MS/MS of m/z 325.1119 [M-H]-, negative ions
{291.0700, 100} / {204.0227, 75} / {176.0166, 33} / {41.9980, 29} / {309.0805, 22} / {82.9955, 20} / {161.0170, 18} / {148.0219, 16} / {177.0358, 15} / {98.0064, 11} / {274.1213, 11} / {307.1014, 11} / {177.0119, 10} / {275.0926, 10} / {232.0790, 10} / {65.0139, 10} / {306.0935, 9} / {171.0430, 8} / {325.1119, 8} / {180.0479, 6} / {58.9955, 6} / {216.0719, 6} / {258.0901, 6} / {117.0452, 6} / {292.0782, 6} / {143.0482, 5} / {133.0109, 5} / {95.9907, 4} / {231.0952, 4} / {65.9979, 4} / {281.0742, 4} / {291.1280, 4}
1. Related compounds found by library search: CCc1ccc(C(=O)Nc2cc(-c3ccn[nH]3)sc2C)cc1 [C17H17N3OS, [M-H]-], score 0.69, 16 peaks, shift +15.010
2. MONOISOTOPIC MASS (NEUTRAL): 326.1201
3. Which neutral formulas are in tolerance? C17H18N4OS (-2.9 ppm), C9H20ClFN8S (-3.8 ppm), C10H23N4O4PS (+4.3 ppm); 28 CHNOPSFCl formulas within 5 ppm
4. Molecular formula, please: C17H18N4OS
5. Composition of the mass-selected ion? C17H17N4OS-
6. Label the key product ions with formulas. 291.0700 C16H11N4S-, 204.0227 C9H6N3OS-, 41.9980 CNO-
7. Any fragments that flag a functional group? 41.9980 = cyanate
8. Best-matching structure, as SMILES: Cc1sc(-c2ccn[nH]2)cc1NC(=O)c1cccc(N(C)C)c1
9. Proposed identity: 3-(DIMETHYLAMINO)-N-[2-METHYL-5-(1H-PYRAZOL-5-YL)THIOPHEN-3-YL]BENZAMIDE
10. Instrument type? Orbitrap ID-X
11. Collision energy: 60% (normalized)
